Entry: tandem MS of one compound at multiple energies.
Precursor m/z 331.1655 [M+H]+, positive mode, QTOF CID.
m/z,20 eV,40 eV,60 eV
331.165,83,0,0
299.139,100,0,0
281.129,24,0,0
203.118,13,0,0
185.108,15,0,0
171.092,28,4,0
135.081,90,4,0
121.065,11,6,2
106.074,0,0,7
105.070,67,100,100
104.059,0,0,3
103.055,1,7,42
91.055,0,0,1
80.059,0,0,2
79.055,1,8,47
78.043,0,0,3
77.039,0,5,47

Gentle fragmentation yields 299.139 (C17H19N2O3+) as the main ion, while stronger fragmentation makes 105.070 (C8H9+) the main ion.
Fragments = 299.139 C17H19N2O3+; 281.129 C17H17N2O2+; 203.118 C12H15N2O+; 185.108 C12H13N2+; 171.092 C11H11N2+; 135.081 C9H11O+; 121.065 C8H9O+; 105.070 C8H9+
Formula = C18H22N2O4
Smiles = COCc1cccc(Cn2cc(C3OCCCC3C(=O)O)cn2)c1
